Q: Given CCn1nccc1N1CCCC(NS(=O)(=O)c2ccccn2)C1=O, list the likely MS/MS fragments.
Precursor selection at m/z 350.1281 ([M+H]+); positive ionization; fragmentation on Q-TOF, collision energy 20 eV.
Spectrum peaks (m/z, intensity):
big peaks: 207.125 [C10H15N4O+]	350.129 [C15H20N5O3S+] | mid-size peaks: 164.119 [C9H14N3+] | small peaks: 179.130 [C9H15N4+]
